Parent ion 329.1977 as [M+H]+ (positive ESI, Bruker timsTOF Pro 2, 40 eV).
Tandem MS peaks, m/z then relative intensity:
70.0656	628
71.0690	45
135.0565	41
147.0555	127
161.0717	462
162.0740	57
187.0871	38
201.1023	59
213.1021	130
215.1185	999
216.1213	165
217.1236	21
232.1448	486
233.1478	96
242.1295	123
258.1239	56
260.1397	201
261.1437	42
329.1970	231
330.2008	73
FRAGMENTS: 260.1397 C14H18N3O2+; 242.1295 C14H16N3O+; 232.1448 C13H18N3O+; 215.1185 C13H15N2O+; 213.1021 C13H13N2O+; 161.0717 C9H9N2O+; 147.0555 C8H7N2O+; 70.0656 C4H8N+
FORMULA: C18H24N4O2
RDBE: 9
GROUPS: amide, secondary amine, aniline nitrogen, pyridine, piperidine, pyrrolidine, furan
SMILES: O=C(NCC1CCCN(c2nccc3occc23)C1)C1CCCN1
